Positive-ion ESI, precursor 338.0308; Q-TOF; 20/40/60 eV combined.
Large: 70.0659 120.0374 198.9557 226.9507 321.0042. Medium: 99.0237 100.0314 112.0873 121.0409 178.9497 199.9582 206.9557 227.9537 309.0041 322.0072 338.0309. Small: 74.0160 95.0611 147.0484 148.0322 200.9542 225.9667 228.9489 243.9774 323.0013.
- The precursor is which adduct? [M+H]+
- Give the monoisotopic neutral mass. 337.0226
- Precursor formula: C14H14BrFN3O+
- Interpreted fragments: 321.0042 C14H11BrFN2O+, 309.0041 C13H11BrFN2O+, 198.9557 C8H5BrF+, 120.0374 C8H5F+, 112.0873 C5H10N3+, 70.0659 C4H8N+
- Note: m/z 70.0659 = C4H8N+
- Annotated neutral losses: H3N (ammonia) to 321.0042
- Which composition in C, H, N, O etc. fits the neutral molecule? C14H13BrFN3O
- Total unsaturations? 9
- Detected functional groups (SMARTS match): primary amine; benzene ring; aryl fluoride; aryl bromide
- Best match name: 1-{5-[2-(5-bromo-2-fluorophenyl)ethenyl]-1,2,4-oxadiazol-3-yl}cyclobutan-1-amine
- Structure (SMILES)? NC1(c2noc(C=Cc3cc(Br)ccc3F)n2)CCC1
